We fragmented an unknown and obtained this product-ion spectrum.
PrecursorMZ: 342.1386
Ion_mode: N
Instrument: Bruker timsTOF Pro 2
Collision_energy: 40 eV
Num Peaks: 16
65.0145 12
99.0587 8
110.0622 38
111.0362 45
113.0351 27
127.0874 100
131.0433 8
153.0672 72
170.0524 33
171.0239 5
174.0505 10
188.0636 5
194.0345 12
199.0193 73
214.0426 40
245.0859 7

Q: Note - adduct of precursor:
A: [M-H]-
Q: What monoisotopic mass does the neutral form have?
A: 343.1456
Q: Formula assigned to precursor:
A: C14H18F2N5O3-
Q: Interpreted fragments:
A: 245.0859 C9H11F2N4O2-, 170.0524 C7H6F2N3-, 153.0672 C7H9N2O2-, 131.0433 C5H5F2N2-, 127.0874 C6H11N2O-, 113.0351 C4H5N2O2-, 111.0362 C5H4FN2-, 65.0145 C3HN2-
Q: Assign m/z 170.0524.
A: C7H6F2N3-
Q: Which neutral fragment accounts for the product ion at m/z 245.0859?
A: C5H7NO
Q: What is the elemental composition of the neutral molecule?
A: C14H19F2N5O3
Q: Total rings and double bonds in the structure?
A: 7
Q: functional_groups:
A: amide, pyrrolidine, pyrazole
Q: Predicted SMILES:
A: Cn1nc(C(=O)NCC(=O)N2CCCC2C(=O)NC)cc1C(F)F
Q: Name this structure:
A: 5-(difluoromethyl)-1-methyl-N-{2-[2-(methylcarbamoyl)pyrrolidin-1-yl]-2-oxoethyl}-1H-pyrazole-3-carboxamide
